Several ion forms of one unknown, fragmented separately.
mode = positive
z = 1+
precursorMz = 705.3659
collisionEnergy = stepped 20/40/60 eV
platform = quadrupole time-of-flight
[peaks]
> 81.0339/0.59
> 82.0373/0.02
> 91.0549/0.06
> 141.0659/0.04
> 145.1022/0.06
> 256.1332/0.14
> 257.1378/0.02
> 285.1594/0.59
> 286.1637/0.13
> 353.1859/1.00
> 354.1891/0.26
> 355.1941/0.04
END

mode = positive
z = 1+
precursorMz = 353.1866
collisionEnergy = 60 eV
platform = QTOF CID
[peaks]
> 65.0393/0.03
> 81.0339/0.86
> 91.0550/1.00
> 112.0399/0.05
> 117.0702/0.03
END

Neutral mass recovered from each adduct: 352.1793 from 705.3659 as [2M+H]+; 352.1793 from 353.1866 as [M+H]+.
- What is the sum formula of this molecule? C21H24N2O3
- What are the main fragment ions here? from the [M+H]+ precursor, 117.0702 C9H9+; 112.0399 C5H6NO2+; 91.0550 C7H7+; 81.0339 C5H5O+; 65.0393 C5H5+
- Output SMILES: O=C(NCC1(c2ccccc2)CCC1)C1CC(=O)N(Cc2ccco2)C1
